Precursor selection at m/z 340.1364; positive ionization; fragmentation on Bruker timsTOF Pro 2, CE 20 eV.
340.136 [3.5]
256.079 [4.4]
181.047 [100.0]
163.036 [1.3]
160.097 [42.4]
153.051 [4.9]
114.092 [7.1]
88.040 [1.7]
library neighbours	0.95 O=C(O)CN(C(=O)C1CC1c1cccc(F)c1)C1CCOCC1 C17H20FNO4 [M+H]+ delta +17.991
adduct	[M+H]+
neutral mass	339.1282
candidate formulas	C17H19F2NO4 (+2.7 ppm), C14H27Cl2N3S (-3.4 ppm), C11H22ClN5O5 (-5.4 ppm); 54 CHNOPSFCl formulas within 10 ppm
formula	C17H19F2NO4
fragments	181.047 C10H7F2O+; 160.097 C7H14NO3+; 114.092 C6H12NO+
smiles	O=C(O)CN(C(=O)C1CC1c1ccc(F)cc1F)C1CCOCC1
